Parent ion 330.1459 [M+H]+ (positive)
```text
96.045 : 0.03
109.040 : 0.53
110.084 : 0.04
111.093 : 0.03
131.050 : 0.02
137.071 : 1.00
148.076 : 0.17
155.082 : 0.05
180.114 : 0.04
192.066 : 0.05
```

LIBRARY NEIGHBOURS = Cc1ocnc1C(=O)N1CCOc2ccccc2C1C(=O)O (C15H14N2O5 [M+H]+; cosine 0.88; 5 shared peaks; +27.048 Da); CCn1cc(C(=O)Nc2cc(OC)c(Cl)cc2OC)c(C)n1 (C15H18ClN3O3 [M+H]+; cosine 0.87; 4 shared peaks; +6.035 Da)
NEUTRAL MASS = 329.1376
CANDIDATE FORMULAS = C17H19N3O4 (+3.2 ppm), C14H23ClF3NO2 (+5.1 ppm), C12H17F2N7O2 (-7.8 ppm); 47 CHNOPSFCl formulas within 10 ppm
FORMULA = C17H19N3O4
FRAGMENTS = 192.066 C10H10NO3+, 180.114 C9H14N3O+, 148.076 C9H10NO+, 137.071 C7H9N2O+, 111.093 C6H11N2+, 110.084 C6H10N2+, 109.040 C5H5N2O+
SMILES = CCn1cc(C(=O)N2CCOc3ccccc3C2C(=O)O)c(C)n1
INSTRUMENT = Bruker timsTOF Pro 2
COLLISION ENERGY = 40 eV
